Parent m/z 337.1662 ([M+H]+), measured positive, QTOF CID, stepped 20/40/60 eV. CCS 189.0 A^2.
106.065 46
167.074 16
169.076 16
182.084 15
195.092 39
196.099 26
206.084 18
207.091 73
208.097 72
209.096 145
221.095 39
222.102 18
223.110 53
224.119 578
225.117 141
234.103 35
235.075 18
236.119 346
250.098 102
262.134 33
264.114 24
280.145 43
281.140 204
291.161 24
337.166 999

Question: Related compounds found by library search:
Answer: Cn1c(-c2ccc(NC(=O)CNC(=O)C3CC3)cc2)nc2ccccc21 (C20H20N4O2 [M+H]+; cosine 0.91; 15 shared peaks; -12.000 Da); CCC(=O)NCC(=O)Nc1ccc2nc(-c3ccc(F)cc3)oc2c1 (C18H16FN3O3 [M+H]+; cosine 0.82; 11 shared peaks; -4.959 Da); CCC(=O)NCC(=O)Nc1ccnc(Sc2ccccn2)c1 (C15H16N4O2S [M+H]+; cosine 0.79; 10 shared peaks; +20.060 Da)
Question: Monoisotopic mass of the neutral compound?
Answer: 336.1586
Question: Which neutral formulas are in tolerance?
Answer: C13H25ClF4N2O (-0.7 ppm), C19H20N4O2 (+0.9 ppm), C15H25FO7 (+1.5 ppm), C17H25N2O3P (-4.0 ppm), C11H24F4N4OS (-5.3 ppm); 44 CHNOPSFCl formulas within 10 ppm
Question: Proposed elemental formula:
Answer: C19H20N4O2
Question: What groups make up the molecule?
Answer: amide; benzene ring; imidazole
Question: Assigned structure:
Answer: C(NC(=O)CC)C(=O)Nc1ccc(-c2nc3ccccc3n2C)cc1
